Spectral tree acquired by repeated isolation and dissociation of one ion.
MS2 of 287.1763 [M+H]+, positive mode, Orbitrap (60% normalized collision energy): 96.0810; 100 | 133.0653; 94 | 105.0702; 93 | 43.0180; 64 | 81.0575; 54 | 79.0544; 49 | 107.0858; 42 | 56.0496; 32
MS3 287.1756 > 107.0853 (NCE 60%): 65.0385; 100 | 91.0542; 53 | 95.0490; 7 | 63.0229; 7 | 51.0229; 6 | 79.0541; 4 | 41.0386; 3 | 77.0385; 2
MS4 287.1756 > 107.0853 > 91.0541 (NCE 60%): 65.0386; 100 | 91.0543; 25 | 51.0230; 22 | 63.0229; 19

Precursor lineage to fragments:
C17H23N2O2+ -(C9H12N2O2)-> C8H11+ -(CH4)-> C7H7+
Deduce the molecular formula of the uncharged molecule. C17H22N2O2. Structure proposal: CCC(NC(=O)c1ccc(C)cc1C)c1c(C)noc1C.
